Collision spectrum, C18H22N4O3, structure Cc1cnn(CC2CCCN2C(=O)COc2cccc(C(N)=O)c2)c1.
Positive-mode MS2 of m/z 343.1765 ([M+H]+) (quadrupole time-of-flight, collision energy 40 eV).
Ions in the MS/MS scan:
mz | 125.084 | 97.089 | 261.123 | 83.073 | 206.129 | 84.081 | 82.065 | 244.096 | 218.118 | 202.050 | 96.081 | 68.050 | 246.112 | 216.103 | 150.056 | 217.108 | 147.045 | 161.024
height | 100 | 26 | 24 | 18 | 17 | 14 | 12 | 12 | 12 | 11 | 11 | 9 | 5 | 4 | 3 | 3 | 3 | 3
ann | - | C6H11N+ | C14H17N2O3+ | C5H9N+ | C11H16N3O+ | C5H10N+ | C5H8N+ | C14H14NO3+ | C13H16NO2+ | C11H8NO3+ | C6H10N+ | C4H6N+ | C14H16NO3+ | C13H14NO2+ | C8H8NO2+ | - | C9H7O2+ | C9H5O3+
